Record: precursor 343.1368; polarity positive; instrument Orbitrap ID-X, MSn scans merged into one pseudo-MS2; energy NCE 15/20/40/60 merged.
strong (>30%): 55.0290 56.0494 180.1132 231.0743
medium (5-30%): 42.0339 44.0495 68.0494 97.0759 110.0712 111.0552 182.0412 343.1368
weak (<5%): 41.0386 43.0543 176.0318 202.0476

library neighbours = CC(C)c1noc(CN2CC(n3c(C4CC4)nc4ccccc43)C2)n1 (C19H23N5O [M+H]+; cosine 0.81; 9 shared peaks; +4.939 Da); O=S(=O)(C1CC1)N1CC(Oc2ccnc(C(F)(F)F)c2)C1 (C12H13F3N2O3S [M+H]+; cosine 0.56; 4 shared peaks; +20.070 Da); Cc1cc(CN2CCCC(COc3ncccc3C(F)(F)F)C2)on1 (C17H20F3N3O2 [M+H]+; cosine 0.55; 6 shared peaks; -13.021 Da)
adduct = [M+H]+
candidate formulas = C20H22O3S (+1.6 ppm), C12H18N6O6 (+2.2 ppm), C15H17F3N4O2 (-2.4 ppm), C14H23N4O2PS (+4.6 ppm); 33 CHNOPSFCl formulas within 5 ppm
formula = C15H17F3N4O2
smiles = CC(C)c1noc(CN2CC(Oc3ccnc(C(F)(F)F)c3)C2)n1
